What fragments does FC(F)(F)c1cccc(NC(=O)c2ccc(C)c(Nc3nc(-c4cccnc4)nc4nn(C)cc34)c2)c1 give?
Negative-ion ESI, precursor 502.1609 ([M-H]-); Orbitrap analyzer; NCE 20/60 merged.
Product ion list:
BEGIN PEAKS
131.0612 58 C8H7N2-
160.0377 124
186.0168 46 C8H3F3NO-
196.0749 76
211.0983 119
225.0888 109 C11H9N6-
275.0651 26
299.1038 42 C17H11N6-
315.1350 44 C18H15N6-
318.0844 24
502.1593 999 C26H19F3N7O-
END PEAKS
